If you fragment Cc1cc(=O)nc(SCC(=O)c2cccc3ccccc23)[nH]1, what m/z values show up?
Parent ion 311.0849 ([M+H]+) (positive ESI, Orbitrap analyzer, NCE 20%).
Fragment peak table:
# large
155.0275 155.0493 183.0226 311.0854
# medium
96.0445 141.0700 143.0275 293.0750
# small
169.0650 210.0375
